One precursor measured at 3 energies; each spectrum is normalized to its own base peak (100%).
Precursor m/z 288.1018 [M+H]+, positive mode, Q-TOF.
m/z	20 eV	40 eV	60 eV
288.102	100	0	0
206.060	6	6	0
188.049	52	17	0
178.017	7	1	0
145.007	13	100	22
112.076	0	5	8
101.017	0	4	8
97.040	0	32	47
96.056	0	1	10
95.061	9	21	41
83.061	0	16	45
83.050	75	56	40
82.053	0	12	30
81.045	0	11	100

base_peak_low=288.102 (C11H18N3O4S+); base_peak_high=81.045 (C4H5N2+)
Question: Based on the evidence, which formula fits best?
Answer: C11H17N3O4S
Question: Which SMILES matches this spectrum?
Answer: Cn1nccc1S(=O)(=O)N1CCOCC12CCOC2
Question: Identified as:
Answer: 6-[(1-methyl-1H-pyrazol-5-yl)sulfonyl]-2,9-dioxa-6-azaspiro[4.5]decane
